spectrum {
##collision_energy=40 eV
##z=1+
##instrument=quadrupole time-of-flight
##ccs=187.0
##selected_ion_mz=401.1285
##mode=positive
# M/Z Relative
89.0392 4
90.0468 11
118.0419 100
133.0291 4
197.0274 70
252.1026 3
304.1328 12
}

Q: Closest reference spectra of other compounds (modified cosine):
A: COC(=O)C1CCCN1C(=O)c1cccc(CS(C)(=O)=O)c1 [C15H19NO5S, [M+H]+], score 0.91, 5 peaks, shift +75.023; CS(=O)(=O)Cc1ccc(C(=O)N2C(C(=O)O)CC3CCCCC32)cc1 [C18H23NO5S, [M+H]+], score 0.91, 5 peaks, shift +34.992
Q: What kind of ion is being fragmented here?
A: [M+H]+
Q: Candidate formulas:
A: C19H20N4O4S (+1.7 ppm), C8H21Cl2F3N10O (-4.2 ppm), C19H17FN4O5 (+7.3 ppm); 179 CHNOPSFCl formulas within 10 ppm
Q: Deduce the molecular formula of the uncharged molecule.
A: C19H20N4O4S
Q: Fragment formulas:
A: 197.0274 C9H9O3S+, 133.0291 C8H5O2+, 90.0468 C7H6+
Q: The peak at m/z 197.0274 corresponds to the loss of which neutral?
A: C10H12N4O
Q: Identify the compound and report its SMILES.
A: CS(=O)(=O)Cc1ccc(C(=O)Nc2cccc(OCCn3cncn3)c2)cc1
Q: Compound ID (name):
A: 4-(methanesulfonylmethyl)-N-{3-[2-(1H-1,2,4-triazol-1-yl)ethoxy]phenyl}benzamide
